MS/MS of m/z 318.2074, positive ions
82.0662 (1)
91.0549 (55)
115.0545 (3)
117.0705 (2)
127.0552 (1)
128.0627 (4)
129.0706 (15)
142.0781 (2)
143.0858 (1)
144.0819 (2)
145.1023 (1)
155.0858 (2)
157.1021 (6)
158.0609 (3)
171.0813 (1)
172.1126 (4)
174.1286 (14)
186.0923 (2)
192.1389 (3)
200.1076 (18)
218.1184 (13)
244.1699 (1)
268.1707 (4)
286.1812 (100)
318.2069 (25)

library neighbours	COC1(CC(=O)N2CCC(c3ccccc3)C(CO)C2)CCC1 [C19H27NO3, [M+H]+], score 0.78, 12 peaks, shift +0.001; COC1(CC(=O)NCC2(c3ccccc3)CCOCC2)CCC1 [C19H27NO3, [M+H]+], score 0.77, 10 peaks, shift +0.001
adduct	[M+H]+
neutral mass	317.1991
formula	C19H27NO3
groups	amide, alcohol, methoxy, benzene ring, piperidine
smiles	COC1(CC(=O)N2CCCC(CO)(c3ccccc3)C2)CCC1
instrument	Bruker timsTOF Pro 2
collision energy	stepped 20/40/60 eV
